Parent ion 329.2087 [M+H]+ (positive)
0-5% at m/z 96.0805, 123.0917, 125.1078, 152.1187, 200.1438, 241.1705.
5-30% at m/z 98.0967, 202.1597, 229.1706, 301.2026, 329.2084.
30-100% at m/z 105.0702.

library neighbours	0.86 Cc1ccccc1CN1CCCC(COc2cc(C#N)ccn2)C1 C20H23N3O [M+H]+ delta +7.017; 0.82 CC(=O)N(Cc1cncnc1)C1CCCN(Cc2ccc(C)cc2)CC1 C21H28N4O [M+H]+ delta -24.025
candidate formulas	C17H24N6O (+0.8 ppm), C9H28N8O3S (+2.8 ppm), C16H28F4O2 (-3.4 ppm); 25 CHNOPSFCl formulas within 10 ppm
formula	C17H24N6O
fragments	229.1706 C15H21N2+, 202.1597 C14H20N+, 105.0702 C8H9+, 98.0967 C6H12N+
name	N-({1-[(4-methylphenyl)methyl]piperidin-4-yl}methyl)-2-(1H-1,2,3,4-tetrazol-1-yl)acetamide
smiles	C1CC(CNC(=O)Cn2cnnn2)CCN1Cc1ccc(C)cc1
instrument	Bruker timsTOF Pro 2
collision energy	20 eV
ccs	174.6
